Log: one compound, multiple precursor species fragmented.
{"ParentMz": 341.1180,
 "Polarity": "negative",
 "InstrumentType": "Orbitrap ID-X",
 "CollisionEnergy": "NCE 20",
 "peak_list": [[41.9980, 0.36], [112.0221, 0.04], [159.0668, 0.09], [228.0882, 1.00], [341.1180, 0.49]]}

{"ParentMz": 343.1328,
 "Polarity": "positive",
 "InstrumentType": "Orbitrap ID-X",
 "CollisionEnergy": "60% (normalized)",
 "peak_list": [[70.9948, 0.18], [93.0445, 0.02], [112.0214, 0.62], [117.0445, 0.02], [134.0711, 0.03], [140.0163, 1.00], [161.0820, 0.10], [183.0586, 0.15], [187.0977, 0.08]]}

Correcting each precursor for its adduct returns 342.1253 from 341.1180 as [M-H]-; 342.1255 from 343.1328 as [M+H]+.
formula: C16H18N6OS
fragments: from the [M-H]- precursor, 228.0882 C11H10N5O-, 159.0668 C8H7N4-, 112.0221 C5H6NS-, 41.9980 CNO-
smiles: Cc1nc(C)c(C(=O)NCCNc2cc(-n3cccc3)ncn2)s1
